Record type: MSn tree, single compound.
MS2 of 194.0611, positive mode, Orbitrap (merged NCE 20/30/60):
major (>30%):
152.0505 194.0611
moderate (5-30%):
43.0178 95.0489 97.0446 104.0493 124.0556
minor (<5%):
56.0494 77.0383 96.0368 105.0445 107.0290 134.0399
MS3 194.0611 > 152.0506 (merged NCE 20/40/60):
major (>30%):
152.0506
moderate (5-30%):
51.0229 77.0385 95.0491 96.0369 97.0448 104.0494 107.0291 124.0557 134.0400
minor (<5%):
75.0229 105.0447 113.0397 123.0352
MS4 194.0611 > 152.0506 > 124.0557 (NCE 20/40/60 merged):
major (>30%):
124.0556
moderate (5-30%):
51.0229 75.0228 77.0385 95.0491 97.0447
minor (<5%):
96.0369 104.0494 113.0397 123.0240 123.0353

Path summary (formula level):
C10H9FNO2+ -(C2H2O)-> C8H7FNO+ -(CO)-> C7H7FN+
How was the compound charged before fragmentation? [M+H-H2O]+
Top-ranked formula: C10H10FNO3
Which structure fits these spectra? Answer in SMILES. CC(=O)N(C)c1c(F)cccc1C(=O)O
